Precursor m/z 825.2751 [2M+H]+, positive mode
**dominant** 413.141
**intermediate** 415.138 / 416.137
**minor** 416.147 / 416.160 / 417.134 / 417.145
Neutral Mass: 412.1336
Formula: C18H25ClN4O3S
Precursor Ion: C36H51Cl2N8O6S2+
Instrument: Bruker timsTOF Pro 2
Collision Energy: 20 eV
Ccs: 273.1
